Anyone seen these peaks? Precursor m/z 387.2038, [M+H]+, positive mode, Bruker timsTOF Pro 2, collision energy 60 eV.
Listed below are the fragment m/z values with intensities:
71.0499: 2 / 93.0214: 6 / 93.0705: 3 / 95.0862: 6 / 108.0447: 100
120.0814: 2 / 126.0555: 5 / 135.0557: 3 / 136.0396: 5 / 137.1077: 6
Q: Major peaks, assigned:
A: 137.1077 C8H13N2+, 136.0396 C7H6NO2+, 135.0557 C7H7N2O+, 108.0447 C6H6NO+, 95.0862 C7H11+
Q: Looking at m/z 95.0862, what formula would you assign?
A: C7H11+
Q: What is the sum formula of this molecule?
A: C20H26N4O4
Q: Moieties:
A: amide, methoxy, pyridine
Q: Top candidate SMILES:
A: C1CCCCCC1(NC(=O)c1cc(OC)ccn1)c1noc(C2CCCO2)n1
